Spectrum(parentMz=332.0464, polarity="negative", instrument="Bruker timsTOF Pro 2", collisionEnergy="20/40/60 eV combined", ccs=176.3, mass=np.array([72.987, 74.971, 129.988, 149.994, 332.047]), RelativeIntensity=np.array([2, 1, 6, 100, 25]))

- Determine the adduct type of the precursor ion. [M-H]-
- Monoisotopic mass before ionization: 333.0530
- Anyone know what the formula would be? C11H13F2N5OS2
- Connectivity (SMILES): FC(F)c1nnc(NC(=O)NC(C)(C)c2ncc(C)s2)s1
- Identity: 1-[5-(difluoromethyl)-1,3,4-thiadiazol-2-yl]-3-[2-(5-methyl-1,3-thiazol-2-yl)propan-2-yl]urea
